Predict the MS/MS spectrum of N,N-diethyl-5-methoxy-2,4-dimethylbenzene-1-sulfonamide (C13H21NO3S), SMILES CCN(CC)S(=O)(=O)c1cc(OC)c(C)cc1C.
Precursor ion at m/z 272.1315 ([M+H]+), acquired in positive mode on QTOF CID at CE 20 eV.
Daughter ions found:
TALL (30-100%): [135.0813]
MEDIUM (5-30%): [72.0811	199.0428	272.1313]
